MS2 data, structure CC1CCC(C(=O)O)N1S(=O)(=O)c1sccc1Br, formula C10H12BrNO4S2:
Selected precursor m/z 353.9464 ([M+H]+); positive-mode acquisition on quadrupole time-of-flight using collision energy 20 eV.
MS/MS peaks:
# mz | Relative intensity | Annotation
164.0385 | 11 | C5H10NO3S+
224.8678 | 9 | C4H2BrO2S2+
307.9417 | 100 | C9H11BrNO2S2+
353.9460 | 3 | C10H13BrNO4S2+
CCS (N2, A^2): 154.9
